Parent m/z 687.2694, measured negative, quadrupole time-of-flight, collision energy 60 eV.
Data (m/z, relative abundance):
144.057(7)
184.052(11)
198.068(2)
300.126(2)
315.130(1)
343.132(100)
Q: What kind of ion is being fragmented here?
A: [2M-H]-
Q: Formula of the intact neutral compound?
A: C19H16N6O
Q: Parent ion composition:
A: C38H31N12O2-
Q: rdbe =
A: 15
Q: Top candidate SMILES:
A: Cn1ccnc1-c1cccc(NC(=O)c2cccc(-c3ncn[nH]3)c2)c1
